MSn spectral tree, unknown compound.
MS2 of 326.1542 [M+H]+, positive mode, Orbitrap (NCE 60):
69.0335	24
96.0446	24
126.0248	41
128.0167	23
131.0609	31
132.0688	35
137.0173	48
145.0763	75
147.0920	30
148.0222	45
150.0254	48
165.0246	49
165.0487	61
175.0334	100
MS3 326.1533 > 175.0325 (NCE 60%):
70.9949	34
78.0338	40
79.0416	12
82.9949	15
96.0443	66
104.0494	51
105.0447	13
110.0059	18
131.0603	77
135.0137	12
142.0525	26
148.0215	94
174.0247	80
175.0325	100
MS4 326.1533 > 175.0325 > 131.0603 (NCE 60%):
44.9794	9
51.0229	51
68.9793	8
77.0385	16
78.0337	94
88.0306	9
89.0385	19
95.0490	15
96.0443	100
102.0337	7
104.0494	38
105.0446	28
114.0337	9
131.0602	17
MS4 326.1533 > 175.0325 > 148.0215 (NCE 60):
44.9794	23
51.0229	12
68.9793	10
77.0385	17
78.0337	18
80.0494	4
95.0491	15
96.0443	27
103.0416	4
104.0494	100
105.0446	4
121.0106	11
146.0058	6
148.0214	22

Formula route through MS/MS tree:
C15H24N3O3S+ -(C6H17NO3)-> C9H7N2S+ -(CS)-> C8H7N2+
C15H24N3O3S+ -(C6H17NO3)-> C9H7N2S+ -(CHN)-> C8H6NS+
1. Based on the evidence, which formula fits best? C15H23N3O3S
2. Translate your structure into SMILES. O=S(=O)(c1cccnc1N1CCC(CO)C1)N1CCCCC1
